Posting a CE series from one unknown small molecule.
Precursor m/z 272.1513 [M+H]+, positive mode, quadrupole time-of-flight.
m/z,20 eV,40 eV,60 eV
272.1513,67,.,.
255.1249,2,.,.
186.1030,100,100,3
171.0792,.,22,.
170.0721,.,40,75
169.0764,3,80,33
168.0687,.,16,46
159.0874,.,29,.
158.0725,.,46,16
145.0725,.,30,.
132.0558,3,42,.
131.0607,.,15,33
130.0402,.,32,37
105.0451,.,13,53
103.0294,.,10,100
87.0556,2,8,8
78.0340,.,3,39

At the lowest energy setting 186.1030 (C11H12N3+) is the base peak; at the highest, 103.0294 (C6H3N2+) is.
FRAGMENTS: 186.1030 C11H12N3+; 170.0721 C10H8N3+; 169.0764 C11H9N2+; 168.0687 C11H8N2+; 158.0725 C9H8N3+; 132.0558 C7H6N3+; 131.0607 C8H7N2+; 130.0402 C7H4N3+
FORMULA: C14H17N5O
SMILES: N#Cc1ncccc1N1CCCC(N2CCNC2=O)C1
